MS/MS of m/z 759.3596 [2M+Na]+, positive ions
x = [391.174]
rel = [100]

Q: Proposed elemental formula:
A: C20H24N4O3
Q: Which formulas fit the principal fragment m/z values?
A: 391.174 C20H24N4NaO3+
Q: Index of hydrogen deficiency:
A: 11
Q: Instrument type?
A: Bruker timsTOF Pro 2
Q: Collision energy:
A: 20 eV
Q: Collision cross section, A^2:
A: 290.5
